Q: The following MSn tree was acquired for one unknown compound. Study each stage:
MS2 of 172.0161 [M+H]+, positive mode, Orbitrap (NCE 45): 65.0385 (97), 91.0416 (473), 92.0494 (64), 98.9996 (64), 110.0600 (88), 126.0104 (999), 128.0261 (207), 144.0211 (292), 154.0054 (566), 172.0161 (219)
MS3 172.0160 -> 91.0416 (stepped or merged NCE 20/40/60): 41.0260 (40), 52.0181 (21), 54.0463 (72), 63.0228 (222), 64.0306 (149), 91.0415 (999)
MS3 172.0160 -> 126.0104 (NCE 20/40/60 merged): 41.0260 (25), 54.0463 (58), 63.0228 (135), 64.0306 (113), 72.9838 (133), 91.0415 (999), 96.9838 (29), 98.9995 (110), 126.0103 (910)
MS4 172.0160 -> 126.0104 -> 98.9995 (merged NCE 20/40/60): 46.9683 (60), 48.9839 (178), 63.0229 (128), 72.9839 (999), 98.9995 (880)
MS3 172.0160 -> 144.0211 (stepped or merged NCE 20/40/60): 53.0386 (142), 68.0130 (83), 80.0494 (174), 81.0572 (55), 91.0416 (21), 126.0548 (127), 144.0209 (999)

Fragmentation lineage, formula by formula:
C7H7ClNO2+ -(CH2ClO2)-> C6H5N+
C7H7ClNO2+ -(CH2O2)-> C6H5ClN+ -(CHN)-> C5H4Cl+
C7H7ClNO2+ -(CO)-> C6H7ClNO+
Q: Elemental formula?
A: C7H6ClNO2
Q: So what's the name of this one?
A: 5-Chloro-4-methylnicotinic acid
Q: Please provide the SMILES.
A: Cc1c(Cl)cncc1C(=O)O
